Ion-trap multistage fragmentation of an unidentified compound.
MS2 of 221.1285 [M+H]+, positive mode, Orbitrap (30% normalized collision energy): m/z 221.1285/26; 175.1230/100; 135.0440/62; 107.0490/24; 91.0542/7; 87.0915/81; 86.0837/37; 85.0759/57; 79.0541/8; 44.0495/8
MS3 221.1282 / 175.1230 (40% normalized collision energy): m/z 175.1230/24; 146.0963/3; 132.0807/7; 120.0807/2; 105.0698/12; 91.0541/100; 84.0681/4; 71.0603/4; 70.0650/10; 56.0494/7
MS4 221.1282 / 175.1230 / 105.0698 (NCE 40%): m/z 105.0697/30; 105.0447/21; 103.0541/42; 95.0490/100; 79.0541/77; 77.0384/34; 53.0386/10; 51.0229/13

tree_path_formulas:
C12H17N2O2+, minus CH2O2 gives C11H15N2+
- What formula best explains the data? C12H16N2O2
- Proposed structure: O=C(O)C(c1ccccc1)N1CCNCC1
- Chemical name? 2-phenyl-2-(piperazin-1-yl)acetic acid
